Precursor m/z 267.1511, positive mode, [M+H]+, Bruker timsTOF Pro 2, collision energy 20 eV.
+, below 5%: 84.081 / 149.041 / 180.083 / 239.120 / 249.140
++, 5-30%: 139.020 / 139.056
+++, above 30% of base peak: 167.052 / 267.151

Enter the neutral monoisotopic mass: 266.1431
Annotated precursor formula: C14H20FN2O2+
For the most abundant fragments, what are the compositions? 167.052 C9H8FO2+; 139.056 C8H8FO+; 139.020 C7H4FO2+
Give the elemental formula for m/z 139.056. C8H8FO+
From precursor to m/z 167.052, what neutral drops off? C5H12N2
Formula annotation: C14H19FN2O2
Equivalents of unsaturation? 6
What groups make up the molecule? amide; primary amine; benzene ring; pyrrolidine; aryl fluoride
Propose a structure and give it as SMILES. CCOc1c(F)cccc1C(=O)N1CCC(CN)C1
